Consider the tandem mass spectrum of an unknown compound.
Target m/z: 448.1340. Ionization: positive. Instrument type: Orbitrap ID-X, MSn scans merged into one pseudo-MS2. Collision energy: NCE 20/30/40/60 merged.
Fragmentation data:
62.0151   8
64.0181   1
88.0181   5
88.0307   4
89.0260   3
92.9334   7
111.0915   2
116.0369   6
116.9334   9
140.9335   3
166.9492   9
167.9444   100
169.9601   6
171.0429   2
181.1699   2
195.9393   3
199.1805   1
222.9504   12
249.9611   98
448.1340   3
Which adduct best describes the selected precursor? [M+H]+
Neutral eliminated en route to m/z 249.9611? C11H22N2O
Deduce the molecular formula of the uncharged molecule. C20H26BrN5O2
List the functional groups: amide, benzene ring, piperidine, aryl bromide
Annotation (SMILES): CCCC(C)NC(=O)C1CCCN(C(=O)c2ccc(Br)cc2-n2cncn2)C1
